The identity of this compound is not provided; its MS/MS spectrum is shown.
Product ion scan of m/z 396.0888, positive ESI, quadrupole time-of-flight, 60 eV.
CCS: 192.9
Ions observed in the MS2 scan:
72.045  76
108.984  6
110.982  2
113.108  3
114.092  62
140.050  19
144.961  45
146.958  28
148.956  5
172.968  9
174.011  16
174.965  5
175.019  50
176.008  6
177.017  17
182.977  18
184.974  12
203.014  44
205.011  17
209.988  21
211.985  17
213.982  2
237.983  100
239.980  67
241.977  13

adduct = [M+H]+
formula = C18H19Cl2N3O3
smiles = CN(C)C(=O)CCCNC(=O)c1cccc(Oc2ccc(Cl)c(Cl)c2)n1
